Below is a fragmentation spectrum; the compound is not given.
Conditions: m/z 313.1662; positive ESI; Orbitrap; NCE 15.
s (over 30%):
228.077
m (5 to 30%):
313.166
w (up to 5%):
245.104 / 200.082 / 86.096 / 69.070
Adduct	[M+H]+
Formula	C17H20N4O2
Smiles	C(=O)(Cc1c(C)nc(-c2cccnc2)[nH]c1=O)NC(C)C1CC1
